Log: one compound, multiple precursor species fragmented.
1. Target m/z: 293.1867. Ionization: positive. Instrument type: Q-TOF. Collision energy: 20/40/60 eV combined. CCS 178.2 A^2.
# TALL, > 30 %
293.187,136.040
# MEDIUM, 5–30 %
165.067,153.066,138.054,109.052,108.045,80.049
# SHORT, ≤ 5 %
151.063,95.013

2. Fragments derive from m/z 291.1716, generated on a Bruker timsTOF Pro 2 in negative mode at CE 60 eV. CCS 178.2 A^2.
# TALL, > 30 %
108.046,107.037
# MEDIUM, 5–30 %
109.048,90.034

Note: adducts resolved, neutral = 292.1794 from 293.1867 as [M+H]+, 292.1789 from 291.1716 as [M-H]-.
Q: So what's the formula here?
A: C16H24N2O3
Q: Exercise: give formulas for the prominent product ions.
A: from the [M+H]+ precursor, 165.067 C8H9N2O2+, 153.066 C7H9N2O2+, 136.040 C7H6NO2+, 109.052 C6H7NO+, 108.045 C6H6NO+
Q: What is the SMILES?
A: Cn1cc(C(=O)NCC2CCOC2C(C)(C)C)ccc1=O
